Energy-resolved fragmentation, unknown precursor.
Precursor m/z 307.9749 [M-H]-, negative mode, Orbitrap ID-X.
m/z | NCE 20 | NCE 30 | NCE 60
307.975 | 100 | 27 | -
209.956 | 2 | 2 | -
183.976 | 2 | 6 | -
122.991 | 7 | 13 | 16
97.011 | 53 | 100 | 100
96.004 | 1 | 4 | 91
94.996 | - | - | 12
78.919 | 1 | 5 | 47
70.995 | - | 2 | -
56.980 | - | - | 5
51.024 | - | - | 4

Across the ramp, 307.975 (C13H11BrNOS-) is the base peak at the low end and 97.011 (C5H5S-) at the high end.
fragments	122.991 C6H3OS-, 97.011 C5H5S-, 96.004 C5H4S-, 94.996 C5H3S-, 78.919 Br-
formula	C13H12BrNOS
smiles	Cc1cc(NC(=O)Cc2cccs2)ccc1Br
